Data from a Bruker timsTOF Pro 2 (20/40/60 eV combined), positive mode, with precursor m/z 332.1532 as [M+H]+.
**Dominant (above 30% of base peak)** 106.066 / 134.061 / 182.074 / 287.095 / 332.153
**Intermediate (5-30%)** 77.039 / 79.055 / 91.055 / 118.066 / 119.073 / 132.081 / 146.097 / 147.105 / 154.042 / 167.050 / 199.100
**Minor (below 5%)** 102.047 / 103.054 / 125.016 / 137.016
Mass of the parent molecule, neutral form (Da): 331.1451. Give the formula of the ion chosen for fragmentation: C18H23ClN3O+. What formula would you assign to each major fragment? 287.095 C16H16ClN2O+; 182.074 C10H13ClN+; 134.061 C8H8NO+. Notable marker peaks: 91.055 = benzyl/tropylium, 77.039 = phenyl. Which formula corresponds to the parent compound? C18H22ClN3O. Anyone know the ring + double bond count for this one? 9. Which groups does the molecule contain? amide, tertiary amine, benzene ring, pyridine, aryl chloride. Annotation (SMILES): Cc1ccc(CC(=O)NC(CN(C)C)c2ccc(Cl)cc2)cn1.
